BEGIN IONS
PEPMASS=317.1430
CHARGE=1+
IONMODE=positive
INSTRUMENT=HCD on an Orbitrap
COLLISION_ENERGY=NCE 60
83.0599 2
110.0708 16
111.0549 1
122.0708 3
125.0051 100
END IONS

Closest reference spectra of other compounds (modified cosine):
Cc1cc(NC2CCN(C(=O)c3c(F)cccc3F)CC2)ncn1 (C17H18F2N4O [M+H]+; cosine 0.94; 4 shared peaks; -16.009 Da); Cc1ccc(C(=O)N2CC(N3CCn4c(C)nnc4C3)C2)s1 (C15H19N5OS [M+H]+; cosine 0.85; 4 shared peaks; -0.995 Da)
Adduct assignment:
[M+H]+
Candidate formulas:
C16H20N4OS (-0.2 ppm), C15H22ClFN2O2 (+1.1 ppm), C8H22ClFN8S (-1.1 ppm), C15H24O5S (+4.0 ppm), C14H27Cl2FO2 (-4.7 ppm); 23 CHNOPSFCl formulas within 5 ppm
What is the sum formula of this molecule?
C16H20N4OS
Give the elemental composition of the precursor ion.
C16H21N4OS+
Neutral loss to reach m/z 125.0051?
C10H16N4
Top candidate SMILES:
Cc1csc(C(=O)N2CCC(Nc3cc(C)ncn3)CC2)c1
